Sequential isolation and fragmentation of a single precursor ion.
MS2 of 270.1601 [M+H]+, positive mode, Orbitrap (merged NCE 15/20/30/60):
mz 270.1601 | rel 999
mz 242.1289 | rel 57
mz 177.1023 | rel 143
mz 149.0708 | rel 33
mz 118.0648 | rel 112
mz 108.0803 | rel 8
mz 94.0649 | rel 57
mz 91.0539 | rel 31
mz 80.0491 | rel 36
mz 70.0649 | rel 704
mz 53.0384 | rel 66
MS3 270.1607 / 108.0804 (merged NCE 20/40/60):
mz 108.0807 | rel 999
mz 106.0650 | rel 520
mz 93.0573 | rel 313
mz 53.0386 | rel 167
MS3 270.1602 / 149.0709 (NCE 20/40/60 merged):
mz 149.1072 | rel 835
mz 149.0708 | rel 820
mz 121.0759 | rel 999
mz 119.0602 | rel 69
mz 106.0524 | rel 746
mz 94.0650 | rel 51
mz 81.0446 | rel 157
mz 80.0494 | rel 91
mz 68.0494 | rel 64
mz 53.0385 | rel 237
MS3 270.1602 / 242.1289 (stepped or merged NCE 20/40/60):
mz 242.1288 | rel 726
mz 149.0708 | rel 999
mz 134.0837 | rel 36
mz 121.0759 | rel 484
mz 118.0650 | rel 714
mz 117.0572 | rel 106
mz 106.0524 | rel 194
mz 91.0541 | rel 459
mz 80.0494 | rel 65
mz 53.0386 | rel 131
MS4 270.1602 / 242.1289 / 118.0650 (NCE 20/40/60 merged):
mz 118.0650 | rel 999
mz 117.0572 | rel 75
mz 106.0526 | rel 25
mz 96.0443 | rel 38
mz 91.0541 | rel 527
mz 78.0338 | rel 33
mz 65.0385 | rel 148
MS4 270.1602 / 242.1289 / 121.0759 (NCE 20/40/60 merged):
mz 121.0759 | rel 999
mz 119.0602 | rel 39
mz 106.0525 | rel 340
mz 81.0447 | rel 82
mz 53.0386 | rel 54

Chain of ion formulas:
C16H20N3O+, minus C9H10N2O gives C7H10N+
C16H20N3O+, minus C8H11N gives C8H9N2O+
C16H20N3O+, minus C2H4 gives C14H16N3O+, minus C6H8N2O gives C8H8N+
C16H20N3O+, minus C2H4 gives C14H16N3O+, minus C7H7NO gives C7H9N2+
What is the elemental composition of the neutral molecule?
C16H19N3O
Proposed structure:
N#CC1(CC(=O)N2CCC(Nc3ccccc3)C2)CC1
